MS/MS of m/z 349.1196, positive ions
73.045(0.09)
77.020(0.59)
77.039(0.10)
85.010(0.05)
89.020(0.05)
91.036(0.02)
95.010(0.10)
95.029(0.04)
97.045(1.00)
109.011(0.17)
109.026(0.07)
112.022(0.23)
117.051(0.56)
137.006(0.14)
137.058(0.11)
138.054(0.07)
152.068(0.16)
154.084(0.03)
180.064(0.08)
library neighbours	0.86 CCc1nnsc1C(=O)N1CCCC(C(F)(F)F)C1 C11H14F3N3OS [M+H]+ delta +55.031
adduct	[M+H]+
candidate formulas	C15H19F3N2O2S (+1.1 ppm), C11H18FN6O4P (+3.5 ppm), C16H18FN4O2P (-8.1 ppm), C10H26ClN4O3PS (-8.2 ppm); 98 CHNOPSFCl formulas within 10 ppm
formula	C15H19F3N2O2S
fragments	152.068 C6H9F3N+, 137.058 C6H8F3+, 117.051 C6H7F2+, 112.022 C5H6NS+, 109.011 C6H5S+, 97.045 C6H6F+, 95.010 C3H2F3+, 77.020 C3H3F2+
rdbe	6
groups	amide, piperidine, thiophene, trifluoromethyl
smiles	CC(=O)NC(CC(=O)N1CCCC(C(F)(F)F)C1)c1cccs1
name	N-[3-oxo-1-(thiophen-2-yl)-3-[3-(trifluoromethyl)piperidin-1-yl]propyl]acetamide
instrument	Bruker timsTOF Pro 2
collision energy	60 eV
ccs	173.8
